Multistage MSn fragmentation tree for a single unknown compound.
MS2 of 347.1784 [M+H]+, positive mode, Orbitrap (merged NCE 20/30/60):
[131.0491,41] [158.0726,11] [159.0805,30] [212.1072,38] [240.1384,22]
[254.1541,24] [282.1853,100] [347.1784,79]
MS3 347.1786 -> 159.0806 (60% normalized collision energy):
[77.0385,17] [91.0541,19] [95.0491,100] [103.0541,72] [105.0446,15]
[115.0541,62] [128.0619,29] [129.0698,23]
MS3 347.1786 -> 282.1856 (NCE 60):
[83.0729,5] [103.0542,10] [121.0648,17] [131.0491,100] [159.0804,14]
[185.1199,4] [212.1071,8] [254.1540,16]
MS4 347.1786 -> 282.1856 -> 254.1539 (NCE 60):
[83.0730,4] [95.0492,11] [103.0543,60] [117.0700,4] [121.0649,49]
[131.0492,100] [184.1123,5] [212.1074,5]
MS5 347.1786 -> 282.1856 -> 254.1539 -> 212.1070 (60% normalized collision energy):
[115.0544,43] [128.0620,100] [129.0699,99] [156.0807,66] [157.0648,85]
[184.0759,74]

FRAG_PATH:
C19H27N2O2S+ -(C8H16N2OS)-> C11H11O+
C19H27N2O2S+ -(H3NOS)-> C19H24NO+ -(C2H4)-> C17H20NO+ -(C3H6)-> C14H14NO+
1. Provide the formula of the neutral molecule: C19H26N2O2S
2. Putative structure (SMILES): C1CC2(CCCN2C(=O)c2cccc(C3CCC3)c2)CS(=N)(=O)C1
